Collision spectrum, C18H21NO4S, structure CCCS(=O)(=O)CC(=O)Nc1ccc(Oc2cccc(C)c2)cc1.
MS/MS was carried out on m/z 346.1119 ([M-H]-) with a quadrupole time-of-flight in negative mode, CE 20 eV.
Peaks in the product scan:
78.9860:34[CH3O2S-] 121.0330:100[C4H9O2S-] 147.0120:7[C5H7O3S-] 346.1117:24[C18H20NO4S-]
Collision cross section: 191.4
